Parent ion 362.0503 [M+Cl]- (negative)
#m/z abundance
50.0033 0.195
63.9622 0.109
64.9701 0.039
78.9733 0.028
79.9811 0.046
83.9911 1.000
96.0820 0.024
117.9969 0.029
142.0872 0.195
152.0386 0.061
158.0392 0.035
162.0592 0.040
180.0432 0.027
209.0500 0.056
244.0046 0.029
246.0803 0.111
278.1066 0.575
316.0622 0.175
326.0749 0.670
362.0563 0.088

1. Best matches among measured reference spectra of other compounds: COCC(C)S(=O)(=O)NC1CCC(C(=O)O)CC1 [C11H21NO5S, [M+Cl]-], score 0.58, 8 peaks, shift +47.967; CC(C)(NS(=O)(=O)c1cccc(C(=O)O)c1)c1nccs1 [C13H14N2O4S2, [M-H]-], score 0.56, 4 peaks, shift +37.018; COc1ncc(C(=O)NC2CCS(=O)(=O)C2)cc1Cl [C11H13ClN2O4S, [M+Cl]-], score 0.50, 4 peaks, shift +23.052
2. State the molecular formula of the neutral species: C12H17N5O2S2
3. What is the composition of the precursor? C12H17ClN5O2S2-
4. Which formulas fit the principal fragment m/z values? 326.0749 C12H16N5O2S2-; 209.0500 C8H9N4OS-; 83.9911 C3H2NS-
5. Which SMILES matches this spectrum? N(c1nc(CCOC)ns1)C(C)CNC(=O)c1ccsn1
6. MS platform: Orbitrap ID-X, MSn scans merged into one pseudo-MS2
7. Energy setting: stepped or merged NCE 15/20/40/60
